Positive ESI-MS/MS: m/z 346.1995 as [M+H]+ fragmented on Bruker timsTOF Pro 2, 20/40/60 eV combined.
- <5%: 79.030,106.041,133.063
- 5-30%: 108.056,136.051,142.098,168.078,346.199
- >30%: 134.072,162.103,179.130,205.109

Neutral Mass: 345.1913
Fragments: 205.109 C10H13N4O+, 179.130 C9H15N4+, 168.078 C7H10N3O2+, 162.103 C9H12N3+, 134.072 C7H8N3+
Formula: C16H23N7O2
Rdbe: 9
Smiles: n1cccnc1N1CCCC(NC(=O)Nc2cnn(CCOC)c2)C1
